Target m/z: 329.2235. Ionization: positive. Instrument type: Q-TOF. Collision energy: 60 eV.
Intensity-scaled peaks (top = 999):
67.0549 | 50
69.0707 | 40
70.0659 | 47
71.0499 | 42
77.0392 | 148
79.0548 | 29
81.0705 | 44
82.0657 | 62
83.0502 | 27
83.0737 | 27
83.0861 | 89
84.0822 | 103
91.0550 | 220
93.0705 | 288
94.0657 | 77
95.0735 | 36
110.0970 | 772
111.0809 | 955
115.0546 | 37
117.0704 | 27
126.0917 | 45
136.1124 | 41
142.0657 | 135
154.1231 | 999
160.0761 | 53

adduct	[M+H]+
formula	C20H28N2O2
groups	amide; tertiary amine; benzene ring; piperidine
smiles	O=C(CCN1CCC2OCCCC2C1)N1CCc2ccccc2C1
name	3-{octahydro-2H-pyrano[3,2-c]pyridin-6-yl}-1-(1,2,3,4-tetrahydroisoquinolin-2-yl)propan-1-one
